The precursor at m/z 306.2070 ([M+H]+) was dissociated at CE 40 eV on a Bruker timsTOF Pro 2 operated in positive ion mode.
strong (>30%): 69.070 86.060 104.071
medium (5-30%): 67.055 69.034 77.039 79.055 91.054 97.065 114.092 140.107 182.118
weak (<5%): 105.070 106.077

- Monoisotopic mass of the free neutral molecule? 305.1991
- What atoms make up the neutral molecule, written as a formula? C18H27NO3
- Annotated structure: C#CCC1(COC(=O)CC(C)NC(=O)C2CCCC2)CCC1
